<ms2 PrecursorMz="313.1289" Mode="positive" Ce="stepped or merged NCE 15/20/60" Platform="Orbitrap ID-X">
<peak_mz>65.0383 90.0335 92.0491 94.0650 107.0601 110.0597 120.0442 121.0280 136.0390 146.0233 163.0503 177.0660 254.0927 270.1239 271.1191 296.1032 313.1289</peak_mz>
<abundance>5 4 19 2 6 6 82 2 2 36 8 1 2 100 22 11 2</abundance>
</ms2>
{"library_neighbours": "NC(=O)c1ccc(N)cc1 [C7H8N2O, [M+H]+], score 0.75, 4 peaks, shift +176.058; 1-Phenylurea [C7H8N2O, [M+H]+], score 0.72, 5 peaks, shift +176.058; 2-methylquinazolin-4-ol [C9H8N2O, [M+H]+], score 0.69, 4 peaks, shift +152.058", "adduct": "[M+H]+", "neutral_mass": "312.1222", "formula": "C16H16N4O3", "fragments": "296.1032 C16H14N3O3+; 271.1191 C14H15N4O2+; 270.1239 C15H16N3O2+; 163.0503 C8H7N2O2+; 146.0233 C8H4NO2+; 120.0442 C7H6NO+; 107.0601 C6H7N2+; 92.0491 C6H6N+", "neutral_losses": "H3N (ammonia) to 296.1032; C2H2O (ketene) to 271.1191; CHNO (isocyanic acid) to 270.1239", "smiles": "CC(=O)Nc1ccc(NC(=O)c2ccc(NC(N)=O)cc2)cc1"}
